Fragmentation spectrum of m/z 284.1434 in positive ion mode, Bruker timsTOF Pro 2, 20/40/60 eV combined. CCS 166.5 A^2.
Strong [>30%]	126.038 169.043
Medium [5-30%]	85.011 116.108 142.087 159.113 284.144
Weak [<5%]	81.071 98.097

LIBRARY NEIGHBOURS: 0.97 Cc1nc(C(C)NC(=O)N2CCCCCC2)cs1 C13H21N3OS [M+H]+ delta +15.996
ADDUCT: [M+H]+
NEUTRAL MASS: 283.1354
FORMULA: C13H21N3O2S
PRECURSOR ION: C13H22N3O2S+
FRAGMENTS: 169.043 C7H9N2OS+; 159.113 C7H15N2O2+; 142.087 C7H12NO2+; 126.038 C6H8NS+; 116.108 C6H14NO+
RDBE: 5
SMILES: c1sc(C)nc1C(C)NC(=O)N1CCC(CO)CC1
